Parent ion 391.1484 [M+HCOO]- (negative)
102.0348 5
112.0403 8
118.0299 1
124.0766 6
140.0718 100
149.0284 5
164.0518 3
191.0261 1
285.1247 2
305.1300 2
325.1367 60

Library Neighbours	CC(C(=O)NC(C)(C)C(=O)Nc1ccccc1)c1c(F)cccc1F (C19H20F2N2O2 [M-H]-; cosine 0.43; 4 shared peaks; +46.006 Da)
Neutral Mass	346.1504
Candidate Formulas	C16H21F3N2O3 (-0.7 ppm), C11H27FN4O3S2 (-1.9 ppm), C14H20F6N2O (+6.4 ppm), C14H23FN4O3S (+7.8 ppm); 65 CHNOPSFCl formulas within 10 ppm
Formula	C16H21F3N2O3
Precursor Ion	C17H22F3N2O5-
Smiles	COc1ccc(C(NC(=O)NCCC2(O)CCC2)C(F)(F)F)cc1
Instrument	Bruker timsTOF Pro 2
Collision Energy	20/40/60 eV combined
Ccs	186.3
